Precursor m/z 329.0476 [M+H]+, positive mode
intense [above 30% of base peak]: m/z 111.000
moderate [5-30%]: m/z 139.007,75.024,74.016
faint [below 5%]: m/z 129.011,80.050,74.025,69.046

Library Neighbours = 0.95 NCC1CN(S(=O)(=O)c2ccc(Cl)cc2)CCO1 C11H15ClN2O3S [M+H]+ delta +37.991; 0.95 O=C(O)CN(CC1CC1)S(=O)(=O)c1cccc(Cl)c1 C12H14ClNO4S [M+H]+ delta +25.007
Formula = C12H13ClN4O3S
Fragments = 139.007 C4H3N4S+, 75.024 C6H3+, 74.016 C6H2+
Name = {1-[1-(3-chlorobenzenesulfonyl)azetidin-3-yl]-1H-1,2,3-triazol-4-yl}methanol
Smiles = O=S(=O)(c1cccc(Cl)c1)N1CC(n2cc(CO)nn2)C1
Instrument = Bruker timsTOF Pro 2
Collision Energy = 60 eV
Ccs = 178.3
